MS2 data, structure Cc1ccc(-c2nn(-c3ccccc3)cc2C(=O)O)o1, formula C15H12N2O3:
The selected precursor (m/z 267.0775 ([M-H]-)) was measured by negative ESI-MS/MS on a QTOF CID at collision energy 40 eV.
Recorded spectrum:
strong (>30%): 143.0614 [C9H7N2-]
medium (5-30%): 92.0506 103.0301 106.0296 147.0556 [C8H7N2O-] 155.0615 [C10H7N2-] 180.0686 181.0790 [C12H9N2-] 222.0802 [C14H10N2O-] 223.0885 [C14H11N2O-]
weak (<5%): 80.0264 [C5H4O-] 105.0451 116.0508 128.0523 [C9H6N-] 130.0653 179.0583
Collision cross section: 244.2
